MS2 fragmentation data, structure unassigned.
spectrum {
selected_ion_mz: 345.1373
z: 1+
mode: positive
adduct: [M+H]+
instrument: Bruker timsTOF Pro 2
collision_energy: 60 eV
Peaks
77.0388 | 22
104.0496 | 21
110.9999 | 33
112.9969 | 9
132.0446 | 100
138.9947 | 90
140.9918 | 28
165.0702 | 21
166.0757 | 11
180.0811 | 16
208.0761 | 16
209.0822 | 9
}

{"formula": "C19H21ClN2O2", "smiles": "C1(NCc2cccc(NC(=O)c3ccccc3Cl)c2)CCCOC1"}
